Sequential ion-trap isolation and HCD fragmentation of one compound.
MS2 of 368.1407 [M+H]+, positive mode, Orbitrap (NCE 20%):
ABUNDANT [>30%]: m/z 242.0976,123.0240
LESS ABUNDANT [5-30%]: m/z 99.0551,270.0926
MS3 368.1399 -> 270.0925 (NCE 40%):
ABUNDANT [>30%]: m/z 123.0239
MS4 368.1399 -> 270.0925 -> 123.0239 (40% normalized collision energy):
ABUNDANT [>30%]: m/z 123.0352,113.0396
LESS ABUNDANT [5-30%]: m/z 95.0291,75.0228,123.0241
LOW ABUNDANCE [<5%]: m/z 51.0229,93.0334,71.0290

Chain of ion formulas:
C20H19FN3O3+ -(C4H6N2O)-> C16H13FNO2+ -(C9H9NO)-> C7H4FO+
What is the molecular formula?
C20H18FN3O3
Structure, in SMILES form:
n1oc(C)cc1NC(=O)C(Cc1ccccc1)NC(=O)c1ccc(F)cc1
